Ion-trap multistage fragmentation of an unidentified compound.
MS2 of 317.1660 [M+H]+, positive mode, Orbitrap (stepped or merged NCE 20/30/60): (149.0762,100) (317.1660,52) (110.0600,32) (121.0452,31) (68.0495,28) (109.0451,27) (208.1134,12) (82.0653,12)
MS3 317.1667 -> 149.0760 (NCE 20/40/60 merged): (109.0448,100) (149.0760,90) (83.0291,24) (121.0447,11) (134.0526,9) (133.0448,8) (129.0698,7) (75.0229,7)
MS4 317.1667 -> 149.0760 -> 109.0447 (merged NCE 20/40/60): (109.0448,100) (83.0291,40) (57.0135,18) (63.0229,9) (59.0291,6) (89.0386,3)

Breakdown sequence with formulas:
C18H22FN2O2+ -(C8H12N2O2)-> C10H10F+ -(C3H4)-> C7H6F+
Formula: C18H21FN2O2
Smiles: Cc1noc(C)c1CN(C)C(=O)C1(c2cccc(F)c2)CCC1
